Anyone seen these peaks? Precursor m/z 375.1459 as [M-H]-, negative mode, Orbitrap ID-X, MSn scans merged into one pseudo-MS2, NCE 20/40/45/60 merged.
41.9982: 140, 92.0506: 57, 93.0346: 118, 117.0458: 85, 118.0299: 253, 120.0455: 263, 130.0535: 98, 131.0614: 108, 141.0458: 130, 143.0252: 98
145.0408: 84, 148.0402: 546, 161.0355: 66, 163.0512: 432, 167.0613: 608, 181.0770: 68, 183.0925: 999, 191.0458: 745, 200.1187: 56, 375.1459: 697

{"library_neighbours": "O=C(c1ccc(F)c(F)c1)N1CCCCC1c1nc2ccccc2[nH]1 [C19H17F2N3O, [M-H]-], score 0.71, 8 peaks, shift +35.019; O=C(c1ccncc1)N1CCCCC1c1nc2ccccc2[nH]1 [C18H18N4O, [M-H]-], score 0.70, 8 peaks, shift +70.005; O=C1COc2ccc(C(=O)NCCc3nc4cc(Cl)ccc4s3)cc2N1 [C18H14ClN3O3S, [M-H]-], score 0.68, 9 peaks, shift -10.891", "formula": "C21H20N4O3", "fragments": "191.0458 C9H7N2O3-, 183.0925 C12H11N2-, 167.0613 C11H7N2-", "smiles": "O=C1COc2ccc(C(=O)N3CCCCC3c3nc4ccccc4[nH]3)cc2N1", "name": "[2-(1H-benzimidazol-2-yl)piperidin-1-yl](3-hydroxy-2H-1,4-benzoxazin-6-yl)methanone"}
